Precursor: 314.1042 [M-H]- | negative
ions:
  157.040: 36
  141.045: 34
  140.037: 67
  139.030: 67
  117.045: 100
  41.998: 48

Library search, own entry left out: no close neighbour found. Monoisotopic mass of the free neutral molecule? 315.1120. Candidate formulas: C8H19F2N7S2 (+1.1 ppm), C18H13N5O (-1.7 ppm), C13H13F4N5 (+2.4 ppm); 20 CHNOPSFCl formulas within 5 ppm. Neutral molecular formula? C18H13N5O. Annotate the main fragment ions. 117.045 C7H5N2-. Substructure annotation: benzene ring, indole, imidazole. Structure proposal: c1cc(-c2nc(Cn3cnc4ccccc43)no2)c2[nH]ccc2c1. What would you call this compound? 1-{[5-(1H-indol-7-yl)-1,2,4-oxadiazol-3-yl]methyl}-1H-1,3-benzodiazole. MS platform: Orbitrap ID-X. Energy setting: NCE 60.
